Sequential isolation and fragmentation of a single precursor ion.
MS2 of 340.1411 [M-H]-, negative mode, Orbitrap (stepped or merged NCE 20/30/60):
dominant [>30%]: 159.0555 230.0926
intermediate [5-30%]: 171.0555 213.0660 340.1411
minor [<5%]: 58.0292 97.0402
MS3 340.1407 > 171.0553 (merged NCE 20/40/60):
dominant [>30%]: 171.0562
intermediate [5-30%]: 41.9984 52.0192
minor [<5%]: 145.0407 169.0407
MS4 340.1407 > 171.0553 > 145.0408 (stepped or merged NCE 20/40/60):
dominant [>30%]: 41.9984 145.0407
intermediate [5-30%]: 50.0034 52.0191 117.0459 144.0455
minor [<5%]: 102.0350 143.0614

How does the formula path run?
C17H18N5O3- -(C7H11N3O2)-> C10H7N2O- -(C2H2)-> C8H5N2O-
Which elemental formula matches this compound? C17H19N5O3. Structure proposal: Cc1noc(CCNC(=O)CCCc2nc(=O)c3ccccc3[nH]2)n1.
